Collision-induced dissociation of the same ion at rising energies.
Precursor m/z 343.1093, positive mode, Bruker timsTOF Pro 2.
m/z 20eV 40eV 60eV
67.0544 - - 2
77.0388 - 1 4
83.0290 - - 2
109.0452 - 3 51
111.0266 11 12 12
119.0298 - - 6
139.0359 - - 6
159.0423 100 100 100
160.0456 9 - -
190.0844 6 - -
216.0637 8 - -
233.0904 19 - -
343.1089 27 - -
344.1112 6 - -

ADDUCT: [M+H]+
FRAGMENTS: 233.0904 C10H12F3N2O+, 159.0423 C8H6F3+, 111.0266 C6H7S+, 109.0452 C7H6F+
FORMULA: C16H17F3N2OS
SMILES: CN(Cc1ccc(C(F)(F)F)cc1)C(=O)NCCc1cccs1
